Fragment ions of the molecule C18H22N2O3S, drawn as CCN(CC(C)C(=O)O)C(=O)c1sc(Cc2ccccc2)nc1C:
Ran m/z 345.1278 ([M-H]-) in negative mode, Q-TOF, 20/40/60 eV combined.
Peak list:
dominant (above 30% of base peak): 70.9966 188.0538 259.0912
intermediate (5-30%): 345.1288
Collision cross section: 188.2
